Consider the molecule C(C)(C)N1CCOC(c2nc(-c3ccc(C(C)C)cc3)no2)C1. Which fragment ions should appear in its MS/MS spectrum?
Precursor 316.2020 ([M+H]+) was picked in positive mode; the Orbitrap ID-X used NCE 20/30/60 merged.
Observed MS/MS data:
m=56.0493;h=0.11 C3H6N+|m=58.0649;h=0.35 C3H8N+|m=68.0492;h=0.02 C4H6N+|m=86.0599;h=0.78 C4H8NO+|m=128.1070;h=1.00 C7H14NO+|m=154.0862;h=0.02|m=274.1555;h=0.02 C15H20N3O2+|m=316.2022;h=0.42 C18H26N3O2+
